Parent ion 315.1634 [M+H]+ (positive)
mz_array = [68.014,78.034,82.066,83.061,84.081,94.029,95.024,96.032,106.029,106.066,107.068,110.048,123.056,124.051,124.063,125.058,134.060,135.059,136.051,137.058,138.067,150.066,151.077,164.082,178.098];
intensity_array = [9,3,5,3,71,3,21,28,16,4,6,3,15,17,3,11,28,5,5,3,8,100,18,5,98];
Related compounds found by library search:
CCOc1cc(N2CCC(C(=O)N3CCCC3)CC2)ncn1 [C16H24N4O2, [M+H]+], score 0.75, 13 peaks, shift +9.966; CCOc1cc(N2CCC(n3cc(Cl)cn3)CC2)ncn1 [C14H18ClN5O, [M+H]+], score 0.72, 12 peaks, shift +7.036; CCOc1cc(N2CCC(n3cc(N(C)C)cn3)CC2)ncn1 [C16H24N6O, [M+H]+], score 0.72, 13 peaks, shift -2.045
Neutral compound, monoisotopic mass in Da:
314.1554
Determine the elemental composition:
C14H20F2N4O2
Annotated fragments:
178.098 C9H12N3O+; 150.066 C7H8N3O+; 124.051 C5H6N3O+; 123.056 C6H7N2O+; 106.029 C6H4NO+; 96.032 C4H4N2O+; 95.024 C4H3N2O+; 84.081 C5H10N+
Give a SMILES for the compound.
CCOc1cc(N2CCCCC2C(=O)NCC(F)F)ncn1
Instrument:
Bruker timsTOF Pro 2
Energy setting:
60 eV
Collision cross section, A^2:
173.1
